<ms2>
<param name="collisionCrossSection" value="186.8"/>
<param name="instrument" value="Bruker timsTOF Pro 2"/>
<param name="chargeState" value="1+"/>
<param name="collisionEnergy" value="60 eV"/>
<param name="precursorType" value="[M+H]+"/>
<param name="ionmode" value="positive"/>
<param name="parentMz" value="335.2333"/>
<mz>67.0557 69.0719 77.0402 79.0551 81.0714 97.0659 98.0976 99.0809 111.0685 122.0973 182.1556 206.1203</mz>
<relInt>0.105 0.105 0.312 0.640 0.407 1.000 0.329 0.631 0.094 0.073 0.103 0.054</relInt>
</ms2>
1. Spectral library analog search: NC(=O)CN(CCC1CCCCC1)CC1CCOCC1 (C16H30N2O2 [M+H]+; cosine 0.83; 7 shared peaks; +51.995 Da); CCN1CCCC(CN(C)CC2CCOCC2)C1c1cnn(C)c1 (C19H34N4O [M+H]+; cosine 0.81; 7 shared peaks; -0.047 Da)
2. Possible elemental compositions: C12H30N8OS (-0.9 ppm), C19H30N2O3 (+1.1 ppm), C12H27FN8O2 (+5.8 ppm), C17H27FN6 (-6.3 ppm); 16 CHNOPSFCl formulas within 10 ppm
3. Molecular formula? C19H30N2O3
4. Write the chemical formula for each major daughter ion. 99.0809 C6H11O+, 97.0659 C6H9O+, 79.0551 C6H7+
5. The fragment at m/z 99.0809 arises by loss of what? C13H20N2O2
6. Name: N-(3,5-dimethoxyphenyl)-1-[(oxan-4-yl)methyl]piperidin-4-amine
7. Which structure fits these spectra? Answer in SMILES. COc1cc(NC2CCN(CC3CCOCC3)CC2)cc(OC)c1
